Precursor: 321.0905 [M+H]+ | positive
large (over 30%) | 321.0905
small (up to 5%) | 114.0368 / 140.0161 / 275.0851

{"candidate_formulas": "C15H16N2O4S (+0.5 ppm), C12H14F2N2O6 (+3.8 ppm), C11H23F2O2PS2 (-4.0 ppm), C8H19ClFN4O4P (+4.9 ppm); 43 CHNOPSFCl formulas within 5 ppm", "formula": "C15H16N2O4S", "fragments": "140.0161 C6H6NOS+; 114.0368 C5H8NS+", "smiles": "C(=O)(O)COc1ccc(NC(=O)c2sc(C)nc2C)c(C)c1", "instrument": "Orbitrap ID-X", "collision_energy": "15% (normalized)"}
